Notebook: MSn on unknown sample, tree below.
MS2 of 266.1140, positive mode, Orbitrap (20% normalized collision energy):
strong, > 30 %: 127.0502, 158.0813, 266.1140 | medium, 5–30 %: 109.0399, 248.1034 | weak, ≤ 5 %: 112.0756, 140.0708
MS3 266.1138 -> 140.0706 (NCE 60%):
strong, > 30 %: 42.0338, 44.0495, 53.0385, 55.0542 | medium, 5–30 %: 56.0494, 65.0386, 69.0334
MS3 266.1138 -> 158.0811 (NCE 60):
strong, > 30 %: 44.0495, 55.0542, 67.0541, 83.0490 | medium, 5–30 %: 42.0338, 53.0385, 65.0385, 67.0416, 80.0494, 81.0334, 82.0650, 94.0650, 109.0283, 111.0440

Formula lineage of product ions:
C12H16N3O4+ -(C5H6N2O2)-> C7H10NO2+
C12H16N3O4+ -(C5H4N2O)-> C7H12NO3+
Question: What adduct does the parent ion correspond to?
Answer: [M+H]+
Question: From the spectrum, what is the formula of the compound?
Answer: C12H15N3O4
Question: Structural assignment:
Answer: Cc1nc(C(=O)N2CC3COCC3(C(=O)O)C2)c[nH]1
